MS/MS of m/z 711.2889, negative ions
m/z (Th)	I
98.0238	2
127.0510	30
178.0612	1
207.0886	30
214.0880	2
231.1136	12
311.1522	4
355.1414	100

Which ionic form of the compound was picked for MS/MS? [2M-H]-. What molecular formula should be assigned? C18H20N4O4. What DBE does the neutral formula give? 11. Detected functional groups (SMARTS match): carboxylic acid, amide, lactam, benzene ring, pyrazole. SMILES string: O=C(O)Cn1ccc(NC(=O)C2CC(=O)N(CCc3ccccc3)C2)n1. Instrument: Bruker timsTOF Pro 2. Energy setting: stepped 20/40/60 eV. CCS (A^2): 256.6.
